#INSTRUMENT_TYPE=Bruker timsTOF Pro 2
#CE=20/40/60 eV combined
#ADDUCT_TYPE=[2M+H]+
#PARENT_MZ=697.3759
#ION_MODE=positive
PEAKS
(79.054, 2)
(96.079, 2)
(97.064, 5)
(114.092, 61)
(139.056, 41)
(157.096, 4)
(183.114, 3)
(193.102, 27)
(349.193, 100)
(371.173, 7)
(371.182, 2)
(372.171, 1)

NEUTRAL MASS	348.1849
FORMULA	C19H25FN2O3
PRECURSOR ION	C38H51F2N4O6+
SMILES	CC(NC(=O)NC1CC2CCC1O2)c1ccc(OCC2CC2)c(F)c1
